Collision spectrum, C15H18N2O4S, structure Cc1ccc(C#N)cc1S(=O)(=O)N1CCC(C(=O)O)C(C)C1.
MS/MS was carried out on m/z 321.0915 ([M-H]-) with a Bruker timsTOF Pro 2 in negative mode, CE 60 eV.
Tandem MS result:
+++, > 30 %: 116.051 134.007 | ++, 5–30 %: 162.002 131.062 63.963 102.035
